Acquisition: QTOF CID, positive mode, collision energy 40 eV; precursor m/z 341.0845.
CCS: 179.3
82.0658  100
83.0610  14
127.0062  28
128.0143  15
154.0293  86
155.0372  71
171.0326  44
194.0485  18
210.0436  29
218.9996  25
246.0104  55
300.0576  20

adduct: [M+H]+
candidate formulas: C14H17ClN4O2S (+3.4 ppm), C12H10F6N4O (+3.9 ppm), C19H13FO5 (+7.4 ppm); 106 CHNOPSFCl formulas within 10 ppm
formula: C14H17ClN4O2S
precursor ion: C14H18ClN4O2S+
fragments: 246.0104 C8H9ClN3O2S+; 218.9996 C7H8ClN2O2S+; 155.0372 C7H8ClN2+; 127.0062 C5H4ClN2+; 82.0658 C5H8N+
smiles: CC(CC#N)NS(=O)(=O)c1cnc(N2CC=CCC2)c(Cl)c1
